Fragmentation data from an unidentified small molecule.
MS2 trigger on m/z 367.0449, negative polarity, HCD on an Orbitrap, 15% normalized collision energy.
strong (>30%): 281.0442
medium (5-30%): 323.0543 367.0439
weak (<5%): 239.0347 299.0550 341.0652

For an [M-H]- ion, the uncharged species has mass 367.0449 + 1.0073 = 368.0522 Da.
Mass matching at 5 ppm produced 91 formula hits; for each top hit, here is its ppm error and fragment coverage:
C14H13ClN4O6 -0.5 ppm, 98%
C15H16F4O2S2 -1.7 ppm, 98%
C19H12O8 -2.8 ppm, 98%
Coverage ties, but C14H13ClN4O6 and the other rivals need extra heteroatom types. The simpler C19H12O8 is right (-2.8 ppm; RDBE 14).
My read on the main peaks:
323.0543 C18H11O6-, loss of carbon dioxide (CO2)
299.0550 C16H11O6-, loss of C3O2
281.0442 C16H9O5-, loss of C3H2O3
239.0347 C14H7O4-, loss of C5H4O4
This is Diacerein (C19H12O8): CC(=O)Oc1cccc2c1C(=O)c1c(OC(C)=O)cc(C(=O)O)cc1C2=O
What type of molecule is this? Anthracenecarboxylic acids and derivatives
